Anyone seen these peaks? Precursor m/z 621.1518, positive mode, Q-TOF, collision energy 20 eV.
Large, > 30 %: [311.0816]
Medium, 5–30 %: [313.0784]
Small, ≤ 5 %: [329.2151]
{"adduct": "[2M+H]+", "formula": "C12H14N4O4S"}
